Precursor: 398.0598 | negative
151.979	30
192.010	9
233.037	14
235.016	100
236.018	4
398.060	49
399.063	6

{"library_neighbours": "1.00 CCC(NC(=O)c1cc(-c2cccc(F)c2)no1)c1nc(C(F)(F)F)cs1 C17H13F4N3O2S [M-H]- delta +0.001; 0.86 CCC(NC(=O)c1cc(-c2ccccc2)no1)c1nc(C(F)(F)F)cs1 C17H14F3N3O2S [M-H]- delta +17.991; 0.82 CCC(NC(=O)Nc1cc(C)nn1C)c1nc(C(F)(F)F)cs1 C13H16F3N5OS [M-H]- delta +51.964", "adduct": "[M-H]-", "candidate_formulas": "C17H13F4N3O2S (+1.5 ppm), C13H13F4N3O7 (-4.7 ppm), C12H14FN9O2S2 (-6.3 ppm), C15H21F3NO2PS2 (-8.2 ppm), C12H18ClF4NO7 (-9.3 ppm); 204 CHNOPSFCl formulas within 10 ppm", "formula": "C17H13F4N3O2S", "precursor_ion": "C17H12F4N3O2S-", "fragments": "235.016 C8H6F3N2OS-; 192.010 C7H5F3NS-; 151.979 C4HF3NS-", "smiles": "CCC(NC(=O)c1cc(-c2ccccc2F)no1)c1nc(C(F)(F)F)cs1", "instrument": "Bruker timsTOF Pro 2", "collision_energy": "20 eV", "ccs": "192.6"}
